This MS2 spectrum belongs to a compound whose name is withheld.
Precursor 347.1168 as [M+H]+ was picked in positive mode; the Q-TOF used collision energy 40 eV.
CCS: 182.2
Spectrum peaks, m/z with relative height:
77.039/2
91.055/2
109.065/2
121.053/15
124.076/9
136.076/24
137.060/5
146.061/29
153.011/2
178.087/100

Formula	C18H19ClN2O3
Smiles	COc1ccc(CNC(=O)c2cccc(Cl)c2C)cc1NC(C)=O
